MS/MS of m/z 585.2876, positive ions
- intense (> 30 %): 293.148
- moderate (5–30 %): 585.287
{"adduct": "[2M+H]+", "formula": "C13H19F3N2O2", "instrument": "Bruker timsTOF Pro 2", "collision_energy": "20 eV", "ccs": "226.0"}
